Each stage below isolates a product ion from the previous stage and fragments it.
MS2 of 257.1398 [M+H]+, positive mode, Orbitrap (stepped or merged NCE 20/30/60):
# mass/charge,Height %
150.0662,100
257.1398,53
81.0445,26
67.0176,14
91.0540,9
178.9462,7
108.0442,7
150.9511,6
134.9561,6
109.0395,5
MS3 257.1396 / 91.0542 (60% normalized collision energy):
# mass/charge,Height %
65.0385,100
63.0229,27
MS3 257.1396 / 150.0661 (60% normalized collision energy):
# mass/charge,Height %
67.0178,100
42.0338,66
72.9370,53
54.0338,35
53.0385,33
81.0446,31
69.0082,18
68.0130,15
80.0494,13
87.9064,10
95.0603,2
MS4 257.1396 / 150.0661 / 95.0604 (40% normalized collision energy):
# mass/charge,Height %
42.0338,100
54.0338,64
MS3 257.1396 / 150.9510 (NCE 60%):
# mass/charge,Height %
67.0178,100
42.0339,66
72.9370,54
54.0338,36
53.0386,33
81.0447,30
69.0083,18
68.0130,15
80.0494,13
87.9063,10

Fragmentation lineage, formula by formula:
C14H17N4O+, minus C7H10N4O gives C7H7+
C14H17N4O+, minus C7H9N gives C7H8N3O+, minus C2HNO gives C5H7N2+
1. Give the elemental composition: C14H16N4O
2. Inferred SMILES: Cc1nc(N)nc(C)c1C(=O)NCc1ccccc1
